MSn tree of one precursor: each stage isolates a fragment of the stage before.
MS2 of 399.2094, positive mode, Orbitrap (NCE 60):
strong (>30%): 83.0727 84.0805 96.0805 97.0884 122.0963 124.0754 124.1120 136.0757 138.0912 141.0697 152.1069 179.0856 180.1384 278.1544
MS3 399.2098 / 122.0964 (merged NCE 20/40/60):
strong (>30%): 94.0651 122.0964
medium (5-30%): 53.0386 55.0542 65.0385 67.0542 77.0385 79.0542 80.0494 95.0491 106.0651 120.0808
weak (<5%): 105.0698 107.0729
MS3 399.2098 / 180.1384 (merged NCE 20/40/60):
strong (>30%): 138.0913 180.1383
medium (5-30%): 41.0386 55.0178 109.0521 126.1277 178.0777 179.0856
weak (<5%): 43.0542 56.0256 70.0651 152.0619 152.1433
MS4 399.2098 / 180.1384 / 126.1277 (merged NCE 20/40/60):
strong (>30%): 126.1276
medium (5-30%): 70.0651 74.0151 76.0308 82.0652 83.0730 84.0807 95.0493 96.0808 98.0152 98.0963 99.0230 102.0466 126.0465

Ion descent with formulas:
C23H31N2O2S+, minus C15H19NO2S gives C8H12N+
C23H31N2O2S+, minus C12H13NOS gives C11H18NO+, minus C3H2O gives C8H16N+
- Adduct: [M+H]+
- Chemical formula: C23H30N2O2S
- SMILES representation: O=C(CCCc1ccc2ccccc2c1)N1CCCC12CCCS(=O)(=NC)C2
